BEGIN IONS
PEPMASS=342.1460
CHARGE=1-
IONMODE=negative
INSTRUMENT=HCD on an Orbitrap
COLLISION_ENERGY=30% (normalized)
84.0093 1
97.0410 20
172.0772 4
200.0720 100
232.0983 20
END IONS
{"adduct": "[M-H]-", "formula": "C18H21N3O4", "precursor_ion": "C18H20N3O4-", "fragments": "232.0983 C13H14NO3-; 200.0720 C12H10NO2-; 172.0772 C11H10NO-; 97.0410 C4H5N2O-", "rdbe": "10", "smiles": "c1cccc2c1CC(C(=O)NC(Cc1c[nH]n(C)c1=O)C(=O)OC)C2"}
